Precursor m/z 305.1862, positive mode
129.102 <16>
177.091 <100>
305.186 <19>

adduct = [M+H]+
neutral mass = 304.1787
formula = C17H24N2O3
groups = amide, secondary amine, benzene ring, piperidine
smiles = CCC(NC(=O)C1CCCNC1)c1ccc2c(c1)OCCO2
instrument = Orbitrap ID-X
collision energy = NCE 20
